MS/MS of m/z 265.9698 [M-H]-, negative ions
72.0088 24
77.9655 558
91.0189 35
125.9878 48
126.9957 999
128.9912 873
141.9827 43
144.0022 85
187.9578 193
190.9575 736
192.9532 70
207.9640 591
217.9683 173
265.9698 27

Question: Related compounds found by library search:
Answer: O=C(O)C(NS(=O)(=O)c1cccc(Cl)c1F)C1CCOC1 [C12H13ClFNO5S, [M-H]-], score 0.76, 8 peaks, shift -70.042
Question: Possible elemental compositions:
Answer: C8H7ClFNO4S (+0.9 ppm), C7H5ClF2N3O2P (-2.0 ppm), C9H3ClFN5S (-4.1 ppm); 18 CHNOPSFCl formulas within 5 ppm
Question: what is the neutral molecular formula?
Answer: C8H7ClFNO4S
Question: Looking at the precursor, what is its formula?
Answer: C8H6ClFNO4S-
Question: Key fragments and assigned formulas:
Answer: 217.9683 C7H5ClNO3S-; 207.9640 C6H4ClFNO2S-; 187.9578 C6H3ClNO2S-; 77.9655 NO2S-
Question: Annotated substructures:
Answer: carboxylic acid; sulfonamide; benzene ring; aryl fluoride; aryl chloride
Question: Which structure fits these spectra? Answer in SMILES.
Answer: O=C(O)CNS(=O)(=O)c1cc(Cl)ccc1F
Question: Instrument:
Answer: Orbitrap ID-X, MSn scans merged into one pseudo-MS2
Question: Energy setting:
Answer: NCE 20/30/40/60 merged
